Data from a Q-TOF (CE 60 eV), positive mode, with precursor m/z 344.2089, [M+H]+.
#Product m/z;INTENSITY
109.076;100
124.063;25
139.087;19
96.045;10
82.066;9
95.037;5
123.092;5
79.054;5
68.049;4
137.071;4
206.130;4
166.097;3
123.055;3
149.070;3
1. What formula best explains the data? C18H25N5O2
2. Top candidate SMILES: Cc1cc(C)n(CC(=O)N2CCC(Oc3cccnc3N(C)C)C2)n1
